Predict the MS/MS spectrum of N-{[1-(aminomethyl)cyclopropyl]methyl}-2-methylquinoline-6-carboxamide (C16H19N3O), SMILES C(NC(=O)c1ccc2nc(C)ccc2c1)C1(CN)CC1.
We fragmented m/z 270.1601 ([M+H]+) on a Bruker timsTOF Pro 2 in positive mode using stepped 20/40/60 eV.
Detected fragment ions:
s [> 30 %]: 115.055 170.063
m [5–30 %]: 142.067 144.079 253.136
Ion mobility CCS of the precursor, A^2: 242.4
